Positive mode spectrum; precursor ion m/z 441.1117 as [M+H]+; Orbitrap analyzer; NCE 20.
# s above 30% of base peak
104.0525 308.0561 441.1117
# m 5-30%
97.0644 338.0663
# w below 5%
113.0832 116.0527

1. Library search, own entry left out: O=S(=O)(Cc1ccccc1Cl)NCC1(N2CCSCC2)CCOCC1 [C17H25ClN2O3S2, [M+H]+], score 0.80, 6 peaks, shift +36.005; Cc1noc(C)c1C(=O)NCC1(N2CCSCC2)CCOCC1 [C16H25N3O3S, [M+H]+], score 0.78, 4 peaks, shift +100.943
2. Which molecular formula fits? C17H23F3N2O4S2
3. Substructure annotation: tertiary amine, sulfonamide, thioether, benzene ring, trifluoromethyl
4. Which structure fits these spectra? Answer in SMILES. O=S(=O)(NCC1(N2CCSCC2)CCOCC1)c1ccccc1OC(F)(F)F
